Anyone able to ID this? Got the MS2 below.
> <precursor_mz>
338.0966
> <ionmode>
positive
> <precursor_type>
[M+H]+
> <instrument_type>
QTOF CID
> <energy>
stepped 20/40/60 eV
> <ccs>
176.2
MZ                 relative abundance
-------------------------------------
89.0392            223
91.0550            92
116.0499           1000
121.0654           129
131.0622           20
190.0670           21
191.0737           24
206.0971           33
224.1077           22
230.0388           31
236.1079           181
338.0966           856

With [M+H]+ as the ion type, we get M = 338.0966 - 1.0073 = 337.0893.
Elemental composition C18H15N3O2S (+2.4 ppm, RDBE 13), picked from 86 formulas within 10 ppm.
Peak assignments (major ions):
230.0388 C11H8N3OS+, loss of C7H8O
121.0654 C8H9O+, loss of C10H7N3OS
116.0499 C8H6N+, loss of C10H10N2O2S
91.0550 C7H7+, loss of C11H9N3O2S; benzyl/tropylium
89.0392 C7H5+, loss of C11H11N3O2S
Structural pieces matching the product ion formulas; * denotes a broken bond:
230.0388 *Cc1nnc(SCc2cccc(C#N)c2)o1
121.0654 *Cc1ccccc1OC
116.0499 *Cc1cccc(C#N)c1
Identified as COc1ccccc1Cc1nnc(SCc2cccc(C#N)c2)o1 (molecular formula C18H15N3O2S).
